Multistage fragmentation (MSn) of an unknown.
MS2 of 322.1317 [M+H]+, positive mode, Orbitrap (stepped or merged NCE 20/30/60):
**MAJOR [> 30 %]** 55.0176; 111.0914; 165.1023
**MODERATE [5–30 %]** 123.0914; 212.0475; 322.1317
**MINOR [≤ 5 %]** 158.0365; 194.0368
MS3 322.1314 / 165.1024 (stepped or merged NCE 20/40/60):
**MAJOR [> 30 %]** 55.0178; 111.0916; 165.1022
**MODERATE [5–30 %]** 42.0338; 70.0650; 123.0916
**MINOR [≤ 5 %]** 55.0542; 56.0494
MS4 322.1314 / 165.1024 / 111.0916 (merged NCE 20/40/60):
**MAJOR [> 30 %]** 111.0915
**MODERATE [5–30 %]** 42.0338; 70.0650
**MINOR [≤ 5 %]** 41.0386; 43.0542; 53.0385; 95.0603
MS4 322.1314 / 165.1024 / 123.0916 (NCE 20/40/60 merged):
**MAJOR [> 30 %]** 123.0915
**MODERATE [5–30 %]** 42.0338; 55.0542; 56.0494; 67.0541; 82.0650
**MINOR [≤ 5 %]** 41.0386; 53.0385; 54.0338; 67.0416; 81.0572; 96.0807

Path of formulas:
C16H21ClN3O2+, minus C7H8ClNO gives C9H13N2O+, minus C3H2O gives C6H11N2+
C16H21ClN3O2+, minus C7H8ClNO gives C9H13N2O+, minus C2H2O gives C7H11N2+
Q: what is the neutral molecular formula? C16H20ClN3O2
Identify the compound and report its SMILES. COc1ccc(Cl)cc1NC(=O)CCn1nc(C)c(C)c1C
